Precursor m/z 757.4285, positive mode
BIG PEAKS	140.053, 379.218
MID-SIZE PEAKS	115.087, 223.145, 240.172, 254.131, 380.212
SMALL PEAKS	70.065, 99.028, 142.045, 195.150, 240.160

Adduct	[2M+H]+
Neutral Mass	378.2089
Formula	C19H30N4O2S
Groups	amide, urea, pyrrolidine, thiazole
Smiles	Cc1nc(C)c(C(C)NC(=O)C2CCCN2C(=O)NC2CCCCC2)s1
Instrument	Bruker timsTOF Pro 2
Collision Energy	stepped 20/40/60 eV
